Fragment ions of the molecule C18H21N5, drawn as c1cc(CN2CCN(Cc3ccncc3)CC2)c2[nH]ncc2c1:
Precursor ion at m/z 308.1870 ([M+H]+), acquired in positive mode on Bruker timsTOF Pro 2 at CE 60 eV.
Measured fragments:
**Intense (>30%)** 131.061 [C8H7N2+]
**Moderate (5-30%)** 77.039 [C6H5+] / 103.055 / 104.050 [C7H6N+]
**Faint (<5%)** 102.047
